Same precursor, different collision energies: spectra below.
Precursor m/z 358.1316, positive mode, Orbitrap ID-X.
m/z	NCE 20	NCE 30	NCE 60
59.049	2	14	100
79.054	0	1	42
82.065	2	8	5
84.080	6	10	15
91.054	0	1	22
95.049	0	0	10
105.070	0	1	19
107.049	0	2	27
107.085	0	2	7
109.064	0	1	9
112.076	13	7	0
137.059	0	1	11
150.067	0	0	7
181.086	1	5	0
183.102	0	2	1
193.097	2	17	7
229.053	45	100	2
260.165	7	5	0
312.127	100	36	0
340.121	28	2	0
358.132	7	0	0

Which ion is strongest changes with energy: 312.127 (C15H22NO4S+) at the low end, 59.049 (C3H7O+) at the high end.
adduct	[M+H]+
formula	C16H23NO6S
smiles	COCCOc1ccc(S(=O)(=O)N2CCCC(C(=O)O)C2)cc1C
